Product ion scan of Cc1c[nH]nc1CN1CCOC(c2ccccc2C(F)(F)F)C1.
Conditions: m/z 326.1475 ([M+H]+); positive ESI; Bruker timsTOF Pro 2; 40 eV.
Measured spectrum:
mz = 68.0498; int = 2; ion = C4H6N+
mz = 95.0607; int = 100; ion = C5H7N2+
mz = 148.0562; int = 15
mz = 168.0620; int = 5; ion = C9H8F2N+
mz = 192.0826; int = 11; ion = C11H11FNO+
mz = 214.0828; int = 2; ion = C11H11F3N+
mz = 232.0950; int = 12; ion = C11H13F3NO+
CCS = 170.3
